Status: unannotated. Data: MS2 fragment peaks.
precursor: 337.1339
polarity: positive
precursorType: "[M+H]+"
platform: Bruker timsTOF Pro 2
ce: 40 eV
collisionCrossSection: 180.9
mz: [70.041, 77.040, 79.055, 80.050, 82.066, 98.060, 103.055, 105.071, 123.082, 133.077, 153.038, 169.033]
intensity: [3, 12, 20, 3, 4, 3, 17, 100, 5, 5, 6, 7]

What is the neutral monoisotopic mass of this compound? 336.1256. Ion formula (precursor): C15H21N4O3S+. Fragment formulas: 169.033 C8H9O2S+, 105.071 C8H9+, 103.055 C8H7+, 79.055 C6H7+, 77.040 C6H5+. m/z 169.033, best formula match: C8H9O2S+. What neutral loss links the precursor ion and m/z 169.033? C7H12N4O. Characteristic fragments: 77.040 = phenyl. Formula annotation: C15H20N4O3S. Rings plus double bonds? 8. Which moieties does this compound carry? alcohol, sulfonamide, benzene ring, pyrrolidine. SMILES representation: CCc1cccc(S(=O)(=O)N2CCC(O)(Cn3ccnn3)C2)c1.
